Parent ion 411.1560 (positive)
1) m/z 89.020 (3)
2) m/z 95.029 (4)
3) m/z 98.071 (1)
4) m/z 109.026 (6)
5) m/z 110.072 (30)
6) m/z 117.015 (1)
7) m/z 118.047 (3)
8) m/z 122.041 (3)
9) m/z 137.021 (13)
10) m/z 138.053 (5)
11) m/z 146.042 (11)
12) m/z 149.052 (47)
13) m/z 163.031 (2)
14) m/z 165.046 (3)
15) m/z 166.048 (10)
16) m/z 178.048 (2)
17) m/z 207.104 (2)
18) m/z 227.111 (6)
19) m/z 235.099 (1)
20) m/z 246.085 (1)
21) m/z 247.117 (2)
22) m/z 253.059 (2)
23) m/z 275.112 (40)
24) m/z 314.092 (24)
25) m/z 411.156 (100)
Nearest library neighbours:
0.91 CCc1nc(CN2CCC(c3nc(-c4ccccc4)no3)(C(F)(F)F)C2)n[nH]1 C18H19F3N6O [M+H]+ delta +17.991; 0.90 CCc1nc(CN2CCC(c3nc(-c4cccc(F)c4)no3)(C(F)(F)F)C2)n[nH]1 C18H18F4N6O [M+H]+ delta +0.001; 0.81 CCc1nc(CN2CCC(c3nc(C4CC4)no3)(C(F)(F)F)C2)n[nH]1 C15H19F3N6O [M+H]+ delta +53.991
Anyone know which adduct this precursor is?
[M+H]+
Exact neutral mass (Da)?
410.1478
Which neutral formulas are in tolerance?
C13H30ClF2N4O2PS (+0.9 ppm), C18H18F4N6O (+2.2 ppm), C20H27FN2O2S2 (-2.6 ppm), C21H31O2PS2 (-3.9 ppm), C17H25ClF6O2 (+9.7 ppm); 176 CHNOPSFCl formulas within 10 ppm
Formula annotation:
C18H18F4N6O
Label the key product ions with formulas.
314.092 C14H12F4N3O+; 110.072 C5H8N3+; 109.026 C4H4F3+
Calculate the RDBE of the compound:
11
Assigned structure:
CCc1nc(CN2CCC(c3nc(-c4ccc(F)cc4)no3)(C(F)(F)F)C2)n[nH]1
Instrument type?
Bruker timsTOF Pro 2
Which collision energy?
20/40/60 eV combined
Collision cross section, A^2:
190.4
